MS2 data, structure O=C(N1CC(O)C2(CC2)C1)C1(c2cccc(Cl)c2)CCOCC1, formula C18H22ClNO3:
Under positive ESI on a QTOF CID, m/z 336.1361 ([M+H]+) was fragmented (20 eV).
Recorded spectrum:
m/z,intensità,assegnazione
96.082,7,C6H10N+
125.016,2,C7H6Cl+
151.032,2,C9H8Cl+
165.047,3,C10H10Cl+
177.048,5,C11H10Cl+
195.058,100,C11H12ClO+
318.127,14,C18H21ClNO2+
336.136,49,C18H23ClNO3+
